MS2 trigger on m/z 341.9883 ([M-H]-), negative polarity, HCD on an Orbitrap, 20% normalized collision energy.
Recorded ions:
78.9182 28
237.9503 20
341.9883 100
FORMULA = C15H10BrN3O2
NAME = 2-BROMO-N-[3-(PYRIDIN-2-YL)-1,2-OXAZOL-5-YL]BENZAMIDE
SMILES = O=C(Nc1cc(-c2ccccn2)no1)c1ccccc1Br
